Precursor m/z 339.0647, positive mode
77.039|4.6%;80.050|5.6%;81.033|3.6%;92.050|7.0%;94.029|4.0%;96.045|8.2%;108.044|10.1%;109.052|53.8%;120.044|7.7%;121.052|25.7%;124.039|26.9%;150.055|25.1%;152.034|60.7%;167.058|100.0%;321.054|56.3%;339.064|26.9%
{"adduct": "[M+H]+", "neutral_mass": "338.0573", "formula": "C14H14N2O6S", "precursor_ion": "C14H15N2O6S+", "groups": "carboxylic acid; methoxy; aniline nitrogen; sulfonamide; benzene ring; pyridine", "smiles": "COc1ccc(S(=O)(=O)Nc2cc(C(=O)O)ccc2OC)cn1", "instrument": "Bruker timsTOF Pro 2", "collision_energy": "stepped 20/40/60 eV", "ccs": "247.3"}
